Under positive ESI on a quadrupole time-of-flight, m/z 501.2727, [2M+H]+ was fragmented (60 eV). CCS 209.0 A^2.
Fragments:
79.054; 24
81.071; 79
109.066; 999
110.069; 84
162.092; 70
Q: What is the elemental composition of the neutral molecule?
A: C13H18N2O3
Q: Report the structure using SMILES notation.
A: CCN(C(=O)C1=C(C)CCC1)C1CC(=O)NC1=O
Q: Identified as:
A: N-(2,5-dioxopyrrolidin-3-yl)-N-ethyl-2-methylcyclopent-1-ene-1-carboxamide
